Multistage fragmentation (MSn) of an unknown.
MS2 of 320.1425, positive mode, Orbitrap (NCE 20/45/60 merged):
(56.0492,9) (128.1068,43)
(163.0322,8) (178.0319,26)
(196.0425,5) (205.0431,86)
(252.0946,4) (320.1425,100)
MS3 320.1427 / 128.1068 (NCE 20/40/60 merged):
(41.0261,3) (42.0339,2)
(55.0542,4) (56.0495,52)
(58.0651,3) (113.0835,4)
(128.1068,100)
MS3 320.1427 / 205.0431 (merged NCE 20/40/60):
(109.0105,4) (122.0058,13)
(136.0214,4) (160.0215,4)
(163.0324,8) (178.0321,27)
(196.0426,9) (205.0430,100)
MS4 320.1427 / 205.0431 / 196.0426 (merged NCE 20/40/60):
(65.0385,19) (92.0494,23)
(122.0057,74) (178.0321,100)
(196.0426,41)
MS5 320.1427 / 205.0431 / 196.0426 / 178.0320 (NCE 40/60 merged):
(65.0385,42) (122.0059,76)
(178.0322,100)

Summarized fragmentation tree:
C16H22N3O2S+, minus C9H8N2OS gives C7H14NO+
C16H22N3O2S+, minus C6H13NO gives C10H9N2OS+
Question: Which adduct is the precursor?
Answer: [M+H]+
Question: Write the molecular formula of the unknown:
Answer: C16H21N3O2S
Question: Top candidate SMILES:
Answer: CC1OCCN(Cc2nc3sc4c(c3c(=O)[nH]2)CCC4)C1C
